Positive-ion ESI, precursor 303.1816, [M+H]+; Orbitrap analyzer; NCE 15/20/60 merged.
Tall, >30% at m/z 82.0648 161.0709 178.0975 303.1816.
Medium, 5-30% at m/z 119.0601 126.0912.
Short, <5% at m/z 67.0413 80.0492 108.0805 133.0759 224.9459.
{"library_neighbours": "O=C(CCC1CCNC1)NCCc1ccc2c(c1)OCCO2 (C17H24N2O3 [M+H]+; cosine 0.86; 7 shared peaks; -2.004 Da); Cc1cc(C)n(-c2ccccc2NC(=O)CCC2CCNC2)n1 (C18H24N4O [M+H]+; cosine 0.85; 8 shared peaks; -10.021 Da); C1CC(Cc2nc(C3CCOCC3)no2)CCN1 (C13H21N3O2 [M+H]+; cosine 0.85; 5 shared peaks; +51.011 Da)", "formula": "C16H22N4O2", "groups": "amide, secondary amine, benzene ring, pyrrolidine, imidazole", "smiles": "O=C(CCC1CCNC1)NCCn1c(=O)[nH]c2ccccc21"}
